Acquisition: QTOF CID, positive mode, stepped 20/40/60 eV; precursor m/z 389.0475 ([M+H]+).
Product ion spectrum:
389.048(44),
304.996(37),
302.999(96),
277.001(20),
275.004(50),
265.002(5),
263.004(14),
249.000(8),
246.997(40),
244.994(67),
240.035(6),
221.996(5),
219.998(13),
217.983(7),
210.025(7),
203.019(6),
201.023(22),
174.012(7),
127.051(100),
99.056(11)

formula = C17H13ClN4O3S
rdbe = 13
smiles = O=C(COc1ncnc2scc(-c3ccc(Cl)cc3)c12)N1CCNC1=O
